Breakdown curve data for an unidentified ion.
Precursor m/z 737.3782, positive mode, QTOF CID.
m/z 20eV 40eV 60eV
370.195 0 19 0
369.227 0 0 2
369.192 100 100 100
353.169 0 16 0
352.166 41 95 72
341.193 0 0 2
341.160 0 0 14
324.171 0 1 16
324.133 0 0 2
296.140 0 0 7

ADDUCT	[2M+H]+
FRAGMENTS	369.192 C20H25N4O3+, 352.166 C20H22N3O3+, 341.160 C18H21N4O3+, 324.171 C19H22N3O2+
FORMULA	C20H24N4O3
SMILES	NC(=O)c1ccc(NC(=O)c2coc(C3CCC3)n2)cc1N1CCCCC1
